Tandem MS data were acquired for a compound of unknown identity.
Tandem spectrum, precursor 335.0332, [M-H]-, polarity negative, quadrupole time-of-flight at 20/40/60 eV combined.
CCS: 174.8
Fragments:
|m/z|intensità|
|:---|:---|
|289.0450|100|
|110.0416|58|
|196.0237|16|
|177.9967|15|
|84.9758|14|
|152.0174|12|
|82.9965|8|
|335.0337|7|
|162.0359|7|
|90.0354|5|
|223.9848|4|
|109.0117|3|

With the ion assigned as [M-H]-, the free molecule has mass 335.0332 + 1.0073 = 336.0405.
Mass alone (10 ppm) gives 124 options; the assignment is C15H13FN2O2S2, error +0.7 ppm, RDBE 10.
Taking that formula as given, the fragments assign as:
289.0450 C14H10FN2O2S-, loss of CH2S
196.0237 C9H7FNOS-, loss of C6H5NOS
177.9967 C8H4NO2S-, loss of C7H8FNS
162.0359 C9H5FNO-, loss of C6H7NOS2
152.0174 C7H6NOS-, loss of C8H6FNOS
110.0416 C6H5FN-, loss of C9H7NO2S2
90.0354 C6H4N-, loss of C9H8FNO2S2
84.9758 C3HOS-, loss of C12H11FN2OS
82.9965 C4H3S-, loss of C11H9FN2O2S
Portions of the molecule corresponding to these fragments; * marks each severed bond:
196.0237 *SCC(*)C(=O)Nc1cccc(F)c1
162.0359 *CC(*)C(=O)Nc1cccc(F)c1
110.0416 *Nc1cccc(F)c1
90.0354 *Nc1cccc(*)c1
Answer: C15H13FN2O2S2, C(=O)(c1ccsc1)N1CSCC1C(=O)Nc1cccc(F)c1
Mirror-image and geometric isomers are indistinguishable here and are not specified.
